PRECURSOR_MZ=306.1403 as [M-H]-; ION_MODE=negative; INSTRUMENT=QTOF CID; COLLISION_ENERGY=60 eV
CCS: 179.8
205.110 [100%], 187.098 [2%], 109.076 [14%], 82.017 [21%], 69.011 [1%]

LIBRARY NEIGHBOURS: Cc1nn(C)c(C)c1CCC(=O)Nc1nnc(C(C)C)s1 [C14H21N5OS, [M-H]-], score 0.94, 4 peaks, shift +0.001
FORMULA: C14H21N5OS
FRAGMENTS: 109.076 C6H9N2-
SMILES: CCCc1nnc(NC(=O)CCc2c(C)nn(C)c2C)s1
